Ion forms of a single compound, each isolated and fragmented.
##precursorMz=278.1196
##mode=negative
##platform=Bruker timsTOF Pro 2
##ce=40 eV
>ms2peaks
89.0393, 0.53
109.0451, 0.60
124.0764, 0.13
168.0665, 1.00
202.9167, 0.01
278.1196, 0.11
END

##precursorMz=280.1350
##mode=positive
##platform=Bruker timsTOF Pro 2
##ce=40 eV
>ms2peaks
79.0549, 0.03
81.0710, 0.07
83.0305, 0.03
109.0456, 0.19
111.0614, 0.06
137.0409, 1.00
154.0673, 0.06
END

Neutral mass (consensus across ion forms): 279.1269 from 278.1196 as [M-H]-, 279.1277 from 280.1350 as [M+H]+
FORMULA: C15H18FNO3
FRAGMENTS: from the [M-H]- precursor, 168.0665 C8H10NO3-; 124.0764 C7H10NO-; 109.0451 C7H6F-; 89.0393 C7H5-
SMILES: Cc1ccc(F)c(C(=O)NC2CCC(C(=O)O)CC2)c1
